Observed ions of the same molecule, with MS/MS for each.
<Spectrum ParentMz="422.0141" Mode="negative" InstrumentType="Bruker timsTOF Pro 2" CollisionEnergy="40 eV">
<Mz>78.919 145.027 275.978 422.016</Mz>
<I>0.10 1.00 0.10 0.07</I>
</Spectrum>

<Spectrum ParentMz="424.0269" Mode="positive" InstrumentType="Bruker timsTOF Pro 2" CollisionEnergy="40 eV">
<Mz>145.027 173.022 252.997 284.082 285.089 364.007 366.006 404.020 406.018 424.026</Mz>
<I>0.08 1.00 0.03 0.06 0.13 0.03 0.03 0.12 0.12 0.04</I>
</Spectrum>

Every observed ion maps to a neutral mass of 423.0214 from 422.0141 as [M-H]-; 423.0196 from 424.0269 as [M+H]+.
1. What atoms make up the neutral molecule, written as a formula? C18H13BrF3N3O
2. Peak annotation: from the [M+H]+ precursor, 404.020 C18H13BrF2N3O+, 364.007 C18H11BrN3O+, 173.022 C8H4F3O+, 145.027 C7H4F3+
3. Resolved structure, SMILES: c1ccc(Br)cc1-n1nc(C)cc1NC(=O)c1ccccc1C(F)(F)F
